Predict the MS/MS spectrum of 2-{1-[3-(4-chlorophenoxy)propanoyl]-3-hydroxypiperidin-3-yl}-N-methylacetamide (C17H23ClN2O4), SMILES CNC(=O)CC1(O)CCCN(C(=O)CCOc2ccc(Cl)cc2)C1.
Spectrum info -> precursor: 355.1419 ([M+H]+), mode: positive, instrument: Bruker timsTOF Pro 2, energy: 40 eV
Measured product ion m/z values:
77.0391|2.3
79.0545|2.3
80.0500|2.2
81.0705|8.3
82.0654|2.4
96.0815|100.0
110.0969|2.6
111.0002|2.8
113.0158|3.0
124.0764|26.4
126.0922|17.2
137.1078|4.7
138.0923|32.9
141.0108|22.3
155.1186|67.2
183.0210|9.9
Collision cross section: 176.3
